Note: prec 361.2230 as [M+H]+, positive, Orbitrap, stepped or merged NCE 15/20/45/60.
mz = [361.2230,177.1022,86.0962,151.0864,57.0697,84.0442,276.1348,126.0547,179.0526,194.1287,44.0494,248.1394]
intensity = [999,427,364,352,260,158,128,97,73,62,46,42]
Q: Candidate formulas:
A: C19H28N4O3 (-1.2 ppm), C10H30FN8O3P (-1.5 ppm), C11H30ClFN8O2 (-2.0 ppm), C12H28N10OS (-3.1 ppm); 16 CHNOPSFCl formulas within 5 ppm
Q: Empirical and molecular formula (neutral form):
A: C19H28N4O3
Q: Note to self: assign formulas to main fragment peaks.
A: 177.1022 C10H13N2O+; 151.0864 C8H11N2O+; 86.0962 C5H12N+
Q: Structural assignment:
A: COc1ccnc(N2CCN(C(=O)C3CC(=O)N(CC(C)C)C3)CC2)c1
